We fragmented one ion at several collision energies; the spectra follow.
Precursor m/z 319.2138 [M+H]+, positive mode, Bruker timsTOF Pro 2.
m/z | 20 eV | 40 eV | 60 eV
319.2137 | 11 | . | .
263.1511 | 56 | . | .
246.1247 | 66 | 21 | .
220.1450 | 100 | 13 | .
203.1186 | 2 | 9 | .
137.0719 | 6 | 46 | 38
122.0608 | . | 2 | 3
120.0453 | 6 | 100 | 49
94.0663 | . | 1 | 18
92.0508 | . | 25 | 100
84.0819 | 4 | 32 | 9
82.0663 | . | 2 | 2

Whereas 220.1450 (C12H18N3O+) is the most intense fragment under gentle conditions, 92.0508 (C6H6N+) prevails under harsh ones.
Question: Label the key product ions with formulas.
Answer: 263.1511 C13H19N4O2+; 246.1247 C13H16N3O2+; 220.1450 C12H18N3O+; 137.0719 C7H9N2O+; 120.0453 C7H6NO+; 94.0663 C6H8N+; 92.0508 C6H6N+; 84.0819 C5H10N+
Question: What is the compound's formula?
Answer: C17H26N4O2
Question: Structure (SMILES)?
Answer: Cc1cncc(C(=O)NC2CCN(C(=O)NC(C)(C)C)CC2)c1
